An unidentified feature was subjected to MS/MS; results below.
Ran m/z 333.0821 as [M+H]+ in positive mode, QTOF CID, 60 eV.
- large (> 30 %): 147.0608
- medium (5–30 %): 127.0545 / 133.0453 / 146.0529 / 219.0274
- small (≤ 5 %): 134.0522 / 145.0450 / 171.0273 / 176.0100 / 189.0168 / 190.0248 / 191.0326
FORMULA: C15H13FN4O2S
SMILES: Cc1sc(C(=O)NCc2n[nH]c(=O)[nH]2)cc1-c1ccc(F)cc1
